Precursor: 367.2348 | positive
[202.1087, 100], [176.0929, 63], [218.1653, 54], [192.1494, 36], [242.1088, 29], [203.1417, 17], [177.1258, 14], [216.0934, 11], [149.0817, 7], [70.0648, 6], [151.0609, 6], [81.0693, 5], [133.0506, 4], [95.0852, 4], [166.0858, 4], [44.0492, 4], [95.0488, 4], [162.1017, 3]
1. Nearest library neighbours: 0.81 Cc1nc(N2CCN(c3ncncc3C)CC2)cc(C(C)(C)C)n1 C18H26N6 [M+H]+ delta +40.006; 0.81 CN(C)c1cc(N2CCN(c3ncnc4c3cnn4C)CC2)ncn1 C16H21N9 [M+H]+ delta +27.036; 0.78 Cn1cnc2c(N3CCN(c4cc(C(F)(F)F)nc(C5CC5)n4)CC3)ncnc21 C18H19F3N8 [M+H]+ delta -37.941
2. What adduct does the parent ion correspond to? [M+H]+
3. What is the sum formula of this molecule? C19H26N8
4. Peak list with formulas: 218.1653 C13H20N3+, 203.1417 C12H17N3+, 202.1087 C10H12N5+, 192.1494 C11H18N3+, 177.1258 C10H15N3+, 176.0929 C8H10N5+, 133.0506 C6H5N4+, 70.0648 C4H8N+
5. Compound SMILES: Cc1nc(N2CCN(c3ncnc4ncn(C)c34)CC2)cc(C(C)(C)C)n1
6. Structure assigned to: 6-[4-(6-tert-butyl-2-methylpyrimidin-4-yl)piperazin-1-yl]-7-methyl-7H-purine
7. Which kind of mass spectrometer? Orbitrap ID-X
8. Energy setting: NCE 60
